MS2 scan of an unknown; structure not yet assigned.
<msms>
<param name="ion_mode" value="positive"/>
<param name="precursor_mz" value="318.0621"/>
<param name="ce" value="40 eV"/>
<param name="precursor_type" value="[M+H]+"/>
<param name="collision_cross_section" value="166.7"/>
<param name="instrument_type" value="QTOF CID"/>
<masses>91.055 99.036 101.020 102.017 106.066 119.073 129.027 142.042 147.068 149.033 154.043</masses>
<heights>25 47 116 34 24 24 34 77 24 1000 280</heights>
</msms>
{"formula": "C13H11ClF3N3O", "groups": "amide, benzene ring, pyrazole, trifluoromethyl, aryl chloride", "smiles": "Cc1ccc(NC(=O)Cn2ccc(C(F)(F)F)n2)c(Cl)c1"}
